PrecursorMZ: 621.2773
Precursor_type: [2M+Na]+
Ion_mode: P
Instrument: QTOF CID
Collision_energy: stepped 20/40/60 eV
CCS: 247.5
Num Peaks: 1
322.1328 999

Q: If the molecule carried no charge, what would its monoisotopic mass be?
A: 299.1434
Q: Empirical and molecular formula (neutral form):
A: C17H18FN3O
Q: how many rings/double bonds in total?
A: 10
